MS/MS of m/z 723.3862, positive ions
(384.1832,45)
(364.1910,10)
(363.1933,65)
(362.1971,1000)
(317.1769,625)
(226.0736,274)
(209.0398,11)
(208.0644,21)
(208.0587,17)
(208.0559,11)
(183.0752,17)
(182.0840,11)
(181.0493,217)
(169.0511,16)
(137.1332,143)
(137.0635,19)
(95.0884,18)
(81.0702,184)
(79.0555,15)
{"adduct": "[2M+H]+", "formula": "C20H27NO5", "fragments": "362.1971 C20H28NO5+, 317.1769 C19H25O4+, 181.0493 C9H9O4+, 137.1332 C10H17+, 81.0702 C6H9+", "smiles": "COc1cc(C(=O)OC2CC3CC(C2C)C3(C)C)ccc1OCC(N)=O", "instrument": "Bruker timsTOF Pro 2", "collision_energy": "40 eV", "ccs": "278.2"}
